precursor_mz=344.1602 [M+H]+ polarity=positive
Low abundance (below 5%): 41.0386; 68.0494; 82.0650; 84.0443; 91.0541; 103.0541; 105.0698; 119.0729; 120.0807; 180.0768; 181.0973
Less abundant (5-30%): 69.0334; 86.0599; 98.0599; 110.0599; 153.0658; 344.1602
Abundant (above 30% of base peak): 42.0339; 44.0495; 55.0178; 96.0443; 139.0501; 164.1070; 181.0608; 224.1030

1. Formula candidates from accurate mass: C18H21N3O4 (-0.8 ppm), C14H25F3NO3P (+1.5 ppm), C19H22FN3S (+3.1 ppm), C11H18FN9O3 (+3.7 ppm); 25 CHNOPSFCl formulas within 5 ppm
2. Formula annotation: C18H21N3O4
3. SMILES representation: Cc1[nH]c(=O)[nH]c(=O)c1CCC(=O)N1CCOCC1c1ccccc1
4. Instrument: Orbitrap ID-X, MSn scans merged into one pseudo-MS2
5. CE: merged NCE 15/20/40/60
